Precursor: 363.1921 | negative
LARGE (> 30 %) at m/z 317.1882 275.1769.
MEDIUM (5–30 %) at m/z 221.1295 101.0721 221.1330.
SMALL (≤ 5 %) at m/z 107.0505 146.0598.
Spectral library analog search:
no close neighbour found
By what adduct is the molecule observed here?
[M+HCOO]-
Formula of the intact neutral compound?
C18H26N2O3
Key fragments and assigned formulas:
317.1882 C18H25N2O3-; 275.1769 C16H23N2O2-; 221.1295 C12H17N2O2-
SMILES:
CC(=O)NC(C)(C)C(=O)NCc1ccc(C)cc1OCC1CC1
Which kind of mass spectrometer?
Bruker timsTOF Pro 2
CE:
stepped 20/40/60 eV
CCS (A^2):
187.5
